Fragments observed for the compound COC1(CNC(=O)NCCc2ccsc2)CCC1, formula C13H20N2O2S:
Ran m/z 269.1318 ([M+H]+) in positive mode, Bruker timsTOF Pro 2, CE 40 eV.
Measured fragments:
67.055 / 0.06, 77.039 / 0.05, 84.082 / 0.59, 99.027 / 0.02, 111.027 / 1.00
CCS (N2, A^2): 158.2
